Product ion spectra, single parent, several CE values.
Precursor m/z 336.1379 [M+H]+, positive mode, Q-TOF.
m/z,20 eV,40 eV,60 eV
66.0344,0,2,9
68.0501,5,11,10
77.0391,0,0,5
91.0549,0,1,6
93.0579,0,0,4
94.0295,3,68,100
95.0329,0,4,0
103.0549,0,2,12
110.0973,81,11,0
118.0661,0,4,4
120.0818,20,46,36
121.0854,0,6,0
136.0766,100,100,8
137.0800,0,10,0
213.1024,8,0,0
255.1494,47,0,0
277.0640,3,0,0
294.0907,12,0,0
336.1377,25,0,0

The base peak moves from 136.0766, C8H10NO+, at the lowest energy to 94.0295, C5H4NO+, at the highest.
{"fragments": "294.0907 C13H16N3O3S+; 255.1494 C16H19N2O+; 136.0766 C8H10NO+; 120.0818 C8H10N+; 110.0973 C7H12N+; 103.0549 C8H7+; 94.0295 C5H4NO+; 68.0501 C4H6N+", "formula": "C16H21N3O3S", "smiles": "c1(CC)ccc(NC(=O)c2cccn2C(C)C)cc1S(N)(=O)=O"}
